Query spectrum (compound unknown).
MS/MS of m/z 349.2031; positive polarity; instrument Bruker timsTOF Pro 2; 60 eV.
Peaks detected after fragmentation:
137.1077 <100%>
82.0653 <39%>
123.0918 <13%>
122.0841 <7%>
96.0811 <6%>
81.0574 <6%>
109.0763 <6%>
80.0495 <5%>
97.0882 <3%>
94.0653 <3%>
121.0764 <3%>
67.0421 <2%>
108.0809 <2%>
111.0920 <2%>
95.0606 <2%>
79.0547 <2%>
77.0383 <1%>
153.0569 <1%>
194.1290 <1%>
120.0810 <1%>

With [M+H]+ as the ion type, we get M = 349.2031 - 1.0073 = 348.1958.
Elemental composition C21H24N4O (+2.3 ppm, RDBE 12), picked from 33 formulas within 10 ppm.
Peak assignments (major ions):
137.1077 C8H13N2+, loss of C13H12N2O
123.0918 C7H11N2+, loss of C14H14N2O
122.0841 C7H10N2+, loss of C14H15N2O
109.0763 C6H9N2+, loss of C15H16N2O
97.0882 C6H11N+, loss of C15H14N3O
96.0811 C6H10N+, loss of C15H15N3O
82.0653 C5H8N+, loss of C16H17N3O
81.0574 C5H7N+, loss of C16H18N3O
80.0495 C5H6N+, loss of C16H19N3O
Give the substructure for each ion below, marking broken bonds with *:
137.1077 *C(C)c1c(C)nn(C)c1C
109.0763 *c1c(C)nn(C)c1C
82.0653 *C1=CCN(*)CC1
81.0574 *C1=CCN(*)CC1
This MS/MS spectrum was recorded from Cc1nn(C)c(C)c1C(C)C(=O)N1CC=C(c2ccc(C#N)cc2)CC1, which has the formula C21H24N4O.
